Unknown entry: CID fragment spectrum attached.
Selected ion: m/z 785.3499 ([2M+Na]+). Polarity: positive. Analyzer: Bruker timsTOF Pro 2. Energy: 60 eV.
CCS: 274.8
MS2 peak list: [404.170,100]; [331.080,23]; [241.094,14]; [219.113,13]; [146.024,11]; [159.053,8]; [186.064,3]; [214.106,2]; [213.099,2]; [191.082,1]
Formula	C20H23N5O3
Smiles	Cc1cnn(Cc2cc(C(=O)Nc3ccccc3C(=O)N(CC)CC)no2)c1
